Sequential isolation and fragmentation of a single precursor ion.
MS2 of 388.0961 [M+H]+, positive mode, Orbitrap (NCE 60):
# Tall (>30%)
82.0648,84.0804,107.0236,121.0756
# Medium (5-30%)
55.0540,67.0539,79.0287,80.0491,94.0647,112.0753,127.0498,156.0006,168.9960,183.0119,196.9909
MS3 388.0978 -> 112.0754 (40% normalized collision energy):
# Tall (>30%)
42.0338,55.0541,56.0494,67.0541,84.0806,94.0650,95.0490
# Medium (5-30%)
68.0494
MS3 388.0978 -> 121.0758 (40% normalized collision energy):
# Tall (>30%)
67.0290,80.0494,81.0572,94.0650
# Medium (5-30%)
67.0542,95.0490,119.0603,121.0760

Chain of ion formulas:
C18H16ClFN5O2+ -(C11H7ClFN3O2)-> C7H9N2+
- Molecular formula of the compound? C18H15ClFN5O2
- Putative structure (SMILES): Cc1nc(C#N)c(N2CCC(c3nc(-c4ccc(Cl)cc4F)no3)CC2)o1
